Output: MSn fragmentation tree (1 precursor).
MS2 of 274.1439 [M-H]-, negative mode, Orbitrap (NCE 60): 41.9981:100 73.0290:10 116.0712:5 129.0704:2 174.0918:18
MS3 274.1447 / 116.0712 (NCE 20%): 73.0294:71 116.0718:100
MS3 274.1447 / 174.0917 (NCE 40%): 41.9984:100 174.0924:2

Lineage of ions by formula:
C16H20NO3-, minus C11H10O gives C5H10NO2-
C16H20NO3-, minus C5H8O2 gives C11H12NO-
{"formula": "C16H21NO3", "smiles": "CC(NC(=O)C1CCc2ccccc2C1)C(C)C(=O)O"}
